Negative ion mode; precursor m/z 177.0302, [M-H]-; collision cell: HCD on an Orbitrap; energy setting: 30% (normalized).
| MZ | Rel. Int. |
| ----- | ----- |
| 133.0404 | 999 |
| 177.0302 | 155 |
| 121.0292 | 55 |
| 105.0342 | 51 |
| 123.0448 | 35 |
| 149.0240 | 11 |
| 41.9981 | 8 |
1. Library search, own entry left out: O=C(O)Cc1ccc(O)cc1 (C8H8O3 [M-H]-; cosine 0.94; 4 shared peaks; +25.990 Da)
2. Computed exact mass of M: 178.0378
3. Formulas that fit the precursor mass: C6H8F2N2S (-0.8 ppm), C8H6N2O3 (-2.1 ppm)
4. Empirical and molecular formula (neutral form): C8H6N2O3
5. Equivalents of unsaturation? 7
6. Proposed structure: O=C(O)c1ccc2[nH][nH]c(=O)c2c1
